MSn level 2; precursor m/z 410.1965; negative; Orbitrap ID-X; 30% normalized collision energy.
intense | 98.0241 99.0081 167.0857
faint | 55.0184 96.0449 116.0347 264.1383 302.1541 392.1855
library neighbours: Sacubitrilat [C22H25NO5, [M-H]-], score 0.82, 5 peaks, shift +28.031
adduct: [M-H]-
candidate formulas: C16H30F5NO5 (-1.6 ppm), C24H29NO5 (-1.9 ppm), C11H28F3N7O6 (-3.7 ppm), C19H33Cl2F2N3 (+4.4 ppm); 41 CHNOPSFCl formulas within 5 ppm
formula: C24H29NO5
fragments: 264.1383 C18H18NO-, 167.0857 C13H11-, 99.0081 C4H3O3-, 98.0241 C4H4NO2-, 55.0184 C3H3O-
rdbe: 11
name: Sacubitril
smiles: N(C(=O)CCC(=O)O)C(Cc1ccc(-c2ccccc2)cc1)CC(C)C(=O)OCC
